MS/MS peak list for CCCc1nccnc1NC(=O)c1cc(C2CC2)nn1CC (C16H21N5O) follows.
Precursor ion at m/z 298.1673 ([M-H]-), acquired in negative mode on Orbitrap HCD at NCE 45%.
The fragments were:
      Peak       Mass  Intensity        ion
===========================================
         1   162.0668          8   C8H8N3O-
         2   133.0278          4   C6H3N3O-
         3   107.0611        100    C6H7N2-
         4    68.0501         20
         5    40.0189          2
